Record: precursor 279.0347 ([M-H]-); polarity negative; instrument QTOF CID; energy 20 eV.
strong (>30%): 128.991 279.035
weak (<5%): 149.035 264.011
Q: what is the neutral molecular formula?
C13H10ClFN2O2
Determine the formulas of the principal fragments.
149.035 C7H5N2O2-; 128.991 C6H3ClF-
Present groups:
amide, methoxy, benzene ring, pyridine, aryl fluoride, aryl chloride
Proposed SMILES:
COc1ccc(NC(=O)c2cc(Cl)ccc2F)cn1
